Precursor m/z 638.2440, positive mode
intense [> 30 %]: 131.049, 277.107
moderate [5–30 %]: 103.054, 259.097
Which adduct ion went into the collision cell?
[M+NH4]+
Deduce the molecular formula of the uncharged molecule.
C30H36O14
What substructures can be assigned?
ester; ketone; alcohol; glycoside; benzene ring
Putative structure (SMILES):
CC1=CC(=O)C2(OC3OC(C)C(O)C(O)C3OC(=O)C=Cc3ccccc3)C=COC(OC3OC(CO)C(O)C(O)C3O)C12
Instrument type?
Orbitrap ID-X
Collision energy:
stepped or merged NCE 20/30/60
